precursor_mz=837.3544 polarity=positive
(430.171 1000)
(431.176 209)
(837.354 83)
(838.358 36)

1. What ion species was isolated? [2M+Na]+
2. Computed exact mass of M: 407.1821
3. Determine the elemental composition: C21H24F3N3O2
4. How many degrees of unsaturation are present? 10
5. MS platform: Bruker timsTOF Pro 2
6. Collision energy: 20 eV
7. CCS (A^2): 279.4
